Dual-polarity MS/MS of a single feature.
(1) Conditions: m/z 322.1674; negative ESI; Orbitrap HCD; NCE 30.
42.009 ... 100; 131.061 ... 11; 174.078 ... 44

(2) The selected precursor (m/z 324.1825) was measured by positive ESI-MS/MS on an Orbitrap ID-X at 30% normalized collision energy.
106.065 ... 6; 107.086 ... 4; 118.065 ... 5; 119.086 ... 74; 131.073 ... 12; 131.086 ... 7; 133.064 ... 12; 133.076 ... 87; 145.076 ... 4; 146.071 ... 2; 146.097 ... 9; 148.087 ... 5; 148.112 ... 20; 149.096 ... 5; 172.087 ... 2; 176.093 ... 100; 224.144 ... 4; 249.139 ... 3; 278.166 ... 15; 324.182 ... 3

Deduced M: 323.1747 from 322.1674 as [M-H]-; 323.1752 from 324.1825 as [M+H]+.
1. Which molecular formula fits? C18H21N5O
2. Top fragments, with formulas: from the [M-H]- precursor, 174.078 C8H8N5-
3. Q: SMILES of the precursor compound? Cc1ccc(-n2nnnc2NCC(O)c2cc(C)cc(C)c2)cc1
